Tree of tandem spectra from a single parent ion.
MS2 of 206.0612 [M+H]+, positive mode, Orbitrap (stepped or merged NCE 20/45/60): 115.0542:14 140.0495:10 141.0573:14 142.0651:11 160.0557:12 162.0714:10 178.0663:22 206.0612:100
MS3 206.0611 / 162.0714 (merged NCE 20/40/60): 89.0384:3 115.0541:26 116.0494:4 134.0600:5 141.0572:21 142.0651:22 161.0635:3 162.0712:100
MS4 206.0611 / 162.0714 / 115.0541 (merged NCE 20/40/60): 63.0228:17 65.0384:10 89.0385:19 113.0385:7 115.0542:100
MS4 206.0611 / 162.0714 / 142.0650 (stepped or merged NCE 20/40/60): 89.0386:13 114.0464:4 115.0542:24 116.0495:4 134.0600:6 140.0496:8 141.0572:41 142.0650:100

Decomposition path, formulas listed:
C11H9FNO2+, minus CO2 gives C10H9FN+, minus CH2FN gives C9H7+
C11H9FNO2+, minus CO2 gives C10H9FN+, minus FH gives C10H8N+
Formula	C11H8FNO2
Smiles	c12cc(C)cc(F)c1ncc(C(=O)O)c2
